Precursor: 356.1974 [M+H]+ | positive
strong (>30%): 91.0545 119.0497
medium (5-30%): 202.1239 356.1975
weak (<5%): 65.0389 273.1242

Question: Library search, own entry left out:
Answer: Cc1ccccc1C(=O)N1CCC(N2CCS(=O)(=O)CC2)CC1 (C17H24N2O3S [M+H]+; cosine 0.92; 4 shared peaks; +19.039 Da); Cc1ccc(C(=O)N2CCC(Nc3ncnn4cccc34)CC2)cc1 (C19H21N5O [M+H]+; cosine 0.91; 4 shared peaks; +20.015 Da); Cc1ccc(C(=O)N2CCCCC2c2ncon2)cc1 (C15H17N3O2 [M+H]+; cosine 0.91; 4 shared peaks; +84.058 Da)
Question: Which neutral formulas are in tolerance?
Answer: C20H25N3O3 (+1.5 ppm), C17H29ClF3NO (+3.2 ppm), C15H26ClN7O (+3.9 ppm), C10H23F6N7 (-5.0 ppm); 45 CHNOPSFCl formulas within 10 ppm
Question: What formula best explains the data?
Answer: C20H25N3O3
Question: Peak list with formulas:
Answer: 202.1239 C13H16NO+; 119.0497 C8H7O+; 91.0545 C7H7+
Question: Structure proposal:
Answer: Cc1cccc(C(=O)N2CCCCC2c2nnc(C3CCOCC3)o2)c1
Question: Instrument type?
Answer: Bruker timsTOF Pro 2
Question: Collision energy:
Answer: stepped 20/40/60 eV
Question: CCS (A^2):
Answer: 191.3
